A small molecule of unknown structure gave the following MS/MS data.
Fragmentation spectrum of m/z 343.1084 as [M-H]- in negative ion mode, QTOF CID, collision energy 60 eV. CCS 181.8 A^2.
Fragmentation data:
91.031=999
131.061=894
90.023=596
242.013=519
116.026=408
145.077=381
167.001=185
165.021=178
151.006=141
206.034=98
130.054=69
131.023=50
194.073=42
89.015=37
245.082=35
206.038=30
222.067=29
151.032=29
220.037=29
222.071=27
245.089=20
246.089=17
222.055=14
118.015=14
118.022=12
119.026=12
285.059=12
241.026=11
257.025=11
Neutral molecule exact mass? 344.1152. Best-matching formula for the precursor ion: C16H16ClN6O-. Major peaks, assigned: 167.001 C7H4ClN2O-, 151.006 C7H4ClN2-, 145.077 C9H9N2-, 131.061 C8H7N2-, 116.026 C6H2N3-. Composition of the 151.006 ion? C7H4ClN2-. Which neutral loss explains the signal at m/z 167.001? C9H12N4. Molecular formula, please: C16H17ClN6O. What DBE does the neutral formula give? 11. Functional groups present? amide, aniline nitrogen, benzene ring, pyridine, aryl chloride. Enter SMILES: Cn1nnc2cc(C(=O)Nc3cccc(Cl)c3NC(C)C)cnc21.
